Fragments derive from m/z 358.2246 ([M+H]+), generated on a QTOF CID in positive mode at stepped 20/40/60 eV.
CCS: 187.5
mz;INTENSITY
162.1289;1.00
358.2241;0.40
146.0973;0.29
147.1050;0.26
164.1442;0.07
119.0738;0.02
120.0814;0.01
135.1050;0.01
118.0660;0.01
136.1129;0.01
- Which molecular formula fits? C19H27N5O2
- Canonical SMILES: CCc1nc(C(C)C)ccc1CN1CC2COCC2(c2nnc(N)o2)C1
